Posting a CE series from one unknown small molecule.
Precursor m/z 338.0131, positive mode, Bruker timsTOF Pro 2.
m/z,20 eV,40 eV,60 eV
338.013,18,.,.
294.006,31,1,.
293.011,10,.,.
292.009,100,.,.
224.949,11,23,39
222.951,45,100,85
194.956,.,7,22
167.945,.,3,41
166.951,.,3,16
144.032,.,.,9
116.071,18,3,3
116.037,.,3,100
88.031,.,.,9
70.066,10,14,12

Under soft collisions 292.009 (C12H11BrN3O+) leads; under hard collisions 116.037 (C7H4N2+) leads.
- What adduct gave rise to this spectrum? [M+H]+
- Determine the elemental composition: C13H12BrN3O3
- Enter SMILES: O=C(O)C1CCCN1C(=O)c1n[nH]c2ccc(Br)cc12
